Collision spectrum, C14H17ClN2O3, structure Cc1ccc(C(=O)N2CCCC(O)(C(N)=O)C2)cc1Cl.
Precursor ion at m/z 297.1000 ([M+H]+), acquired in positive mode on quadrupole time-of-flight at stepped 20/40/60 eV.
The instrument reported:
84.081 (rel. 5)
89.039 (rel. 16)
99.000 (rel. 8)
110.061 (rel. 3)
125.016 (rel. 59)
127.087 (rel. 14)
153.011 (rel. 100)
252.079 (rel. 16)
297.101 (rel. 18)
CCS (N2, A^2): 166.4
